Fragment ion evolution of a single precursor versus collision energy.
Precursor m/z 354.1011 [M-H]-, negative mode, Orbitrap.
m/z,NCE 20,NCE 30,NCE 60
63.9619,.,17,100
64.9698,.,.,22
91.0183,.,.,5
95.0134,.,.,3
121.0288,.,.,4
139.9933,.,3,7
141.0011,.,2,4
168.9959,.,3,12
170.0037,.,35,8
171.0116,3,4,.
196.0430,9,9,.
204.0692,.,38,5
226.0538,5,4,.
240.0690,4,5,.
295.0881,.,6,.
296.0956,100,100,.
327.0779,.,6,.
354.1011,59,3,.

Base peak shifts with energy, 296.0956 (C14H18NO4S-) first, then 63.9619 (O2S-) at the top of the ramp.
FRAGMENTS	296.0956 C14H18NO4S-; 204.0692 C8H14NO3S-; 170.0037 C7H6O3S-; 168.9959 C7H5O3S-; 64.9698 HO2S-; 63.9619 O2S-
FORMULA	C16H21NO6S
SMILES	COc1cc(C(=O)O)ccc1S(=O)(=O)N(CC1CCOC1)C1CC1
